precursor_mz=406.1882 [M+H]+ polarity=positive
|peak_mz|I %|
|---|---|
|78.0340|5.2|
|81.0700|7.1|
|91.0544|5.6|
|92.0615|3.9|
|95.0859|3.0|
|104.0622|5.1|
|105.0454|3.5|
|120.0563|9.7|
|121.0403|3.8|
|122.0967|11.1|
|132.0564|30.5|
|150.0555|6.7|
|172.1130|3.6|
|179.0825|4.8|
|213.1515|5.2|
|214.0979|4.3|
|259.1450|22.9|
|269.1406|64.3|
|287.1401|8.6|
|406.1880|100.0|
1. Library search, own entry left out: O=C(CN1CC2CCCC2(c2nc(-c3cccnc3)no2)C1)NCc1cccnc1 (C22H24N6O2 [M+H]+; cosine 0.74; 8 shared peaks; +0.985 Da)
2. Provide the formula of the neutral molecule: C22H23N5O3
3. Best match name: 3-{5-[(3aS,6aS)-2-[2-(4-nitrophenyl)ethyl]-octahydrocyclopenta[c]pyrrol-3a-yl]-1,2,4-oxadiazol-3-yl}pyridine
4. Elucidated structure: c1(CCN2CC3CCCC3(c3nc(-c4cccnc4)no3)C2)ccc([N+](=O)[O-])cc1
5. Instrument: Bruker timsTOF Pro 2
6. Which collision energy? 20/40/60 eV combined
7. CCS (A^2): 190.1
